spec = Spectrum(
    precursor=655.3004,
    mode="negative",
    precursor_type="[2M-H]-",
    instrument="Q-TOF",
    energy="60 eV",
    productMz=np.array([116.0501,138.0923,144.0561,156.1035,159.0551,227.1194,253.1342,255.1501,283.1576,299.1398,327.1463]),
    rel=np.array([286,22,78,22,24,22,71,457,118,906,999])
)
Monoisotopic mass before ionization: 328.1535
Calculated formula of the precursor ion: C34H39N8O6-
Which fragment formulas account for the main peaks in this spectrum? 327.1463 C17H19N4O3-, 283.1576 C16H19N4O-, 144.0561 C8H6N3-, 116.0501 C8H6N-
What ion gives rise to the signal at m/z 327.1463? C17H19N4O3-
Chemical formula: C17H20N4O3
From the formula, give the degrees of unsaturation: 10
Which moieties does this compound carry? carboxylic acid, amide, benzene ring, piperidine
What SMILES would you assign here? O=C(O)CCC1CCCN(C(=O)c2ccc(-n3ccnn3)cc2)C1
